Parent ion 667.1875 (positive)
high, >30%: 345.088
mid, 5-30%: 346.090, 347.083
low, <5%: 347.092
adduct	[2M+Na]+
formula	C15H18N2O4S
instrument	Bruker timsTOF Pro 2
collision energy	20 eV
ccs	257.8
